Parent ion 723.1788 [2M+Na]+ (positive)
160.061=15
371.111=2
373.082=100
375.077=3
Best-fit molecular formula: C16H18N2O5S. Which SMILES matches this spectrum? Cc1cc(S(=O)(=O)Nc2c(C)ccn(C)c2=O)cc(C(=O)O)c1C. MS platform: Bruker timsTOF Pro 2. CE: 40 eV. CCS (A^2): 250.9.
